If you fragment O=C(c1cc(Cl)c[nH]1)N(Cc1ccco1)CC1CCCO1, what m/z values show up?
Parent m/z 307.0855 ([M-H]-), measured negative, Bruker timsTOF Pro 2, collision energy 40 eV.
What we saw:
{"mzs": [83.051,96.045,97.028,97.043,99.995,120.045,133.064,167.004,180.103,227.058],
 "intensities": [7,22,3,4,61,4,4,7,100,9],
 "ann": ["C5H7O-","C5H6NO-","","","C4H3ClN-","C7H6NO-","C9H9O-","","C10H14NO2-","C10H12ClN2O2-"]}
Ion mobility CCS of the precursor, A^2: 172.2
